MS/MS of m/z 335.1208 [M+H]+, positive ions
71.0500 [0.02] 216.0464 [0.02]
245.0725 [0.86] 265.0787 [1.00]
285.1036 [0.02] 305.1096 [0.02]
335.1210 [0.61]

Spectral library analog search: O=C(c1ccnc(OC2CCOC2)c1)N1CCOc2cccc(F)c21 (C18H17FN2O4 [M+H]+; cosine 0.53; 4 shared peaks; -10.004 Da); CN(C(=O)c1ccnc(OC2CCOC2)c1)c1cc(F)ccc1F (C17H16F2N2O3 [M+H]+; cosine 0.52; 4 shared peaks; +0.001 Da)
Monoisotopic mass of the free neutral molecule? 334.1129
Possible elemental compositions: C17H16F2N2O3 (+1.9 ppm), C17H19FN2O2S (-4.8 ppm), C12H14F4N6O (-9.0 ppm); 75 CHNOPSFCl formulas within 10 ppm
Predicted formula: C17H16F2N2O3
Determine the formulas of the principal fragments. 265.0787 C13H11F2N2O2+; 245.0725 C13H10FN2O2+
m/z 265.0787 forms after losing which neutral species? C4H6O
Sum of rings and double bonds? 10
Which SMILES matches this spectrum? O=C(Nc1cccc(C(F)F)c1)c1ccnc(OC2CCOC2)c1
Which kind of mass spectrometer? Bruker timsTOF Pro 2
CE: 20 eV
Collision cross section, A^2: 177.6
